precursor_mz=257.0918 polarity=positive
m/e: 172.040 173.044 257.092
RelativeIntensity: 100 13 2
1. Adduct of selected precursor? [M+H-NH3]+
2. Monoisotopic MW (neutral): 273.1113
3. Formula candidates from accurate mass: C14H15N3O3 (-1.0 ppm), C11H19ClF3NO (+1.3 ppm), C13H20ClNO3 (-7.7 ppm), C7H20N3O6P (+7.7 ppm), C8H17F2N3O5 (-9.4 ppm); 22 CHNOPSFCl formulas within 10 ppm
4. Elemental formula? C14H15N3O3
5. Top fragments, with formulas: 172.040 C10H6NO2+
6. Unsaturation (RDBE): 9
7. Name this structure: 4-[(2-oxo-1,2-dihydroquinolin-3-yl)formamido]butanamide
8. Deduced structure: NC(=O)CCCNC(=O)c1cc2ccccc2[nH]c1=O
9. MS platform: Bruker timsTOF Pro 2
10. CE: 20 eV
11. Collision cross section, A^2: 152.6
